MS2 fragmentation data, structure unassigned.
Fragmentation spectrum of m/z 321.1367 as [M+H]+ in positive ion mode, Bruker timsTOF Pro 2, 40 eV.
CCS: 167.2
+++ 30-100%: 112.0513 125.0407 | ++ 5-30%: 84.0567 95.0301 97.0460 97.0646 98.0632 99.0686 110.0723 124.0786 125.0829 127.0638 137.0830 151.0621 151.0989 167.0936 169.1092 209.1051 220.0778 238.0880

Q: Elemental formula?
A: C15H17FN4O3
Q: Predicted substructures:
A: amide, benzene ring, morpholine, aryl fluoride
Q: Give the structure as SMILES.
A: Cn1cnnc1C1CN(C(=O)COc2ccccc2F)CCO1
Q: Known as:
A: 2-(2-fluorophenoxy)-1-[2-(4-methyl-4H-1,2,4-triazol-3-yl)morpholin-4-yl]ethan-1-one
